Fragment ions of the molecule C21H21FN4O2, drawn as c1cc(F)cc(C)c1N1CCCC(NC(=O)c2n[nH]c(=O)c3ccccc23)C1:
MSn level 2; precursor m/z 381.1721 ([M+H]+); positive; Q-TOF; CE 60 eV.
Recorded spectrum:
Peak m/z, Height, annotation
109.0452, 42, C7H6F+
135.0483, 23, C8H6FN+
136.0561, 100, C8H7FN+
138.0717, 23, C8H9FN+
145.0401, 24, C8H5N2O+
148.0566, 23, C9H7FN+
149.0638, 31, C9H8FN+
150.0712, 19, C9H9FN+
164.0874, 44, C10H11FN+
176.0872, 17, C11H11FN+
177.0945, 20, C11H12FN+
192.1189, 54, C12H15FN+
Collision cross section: 191.1
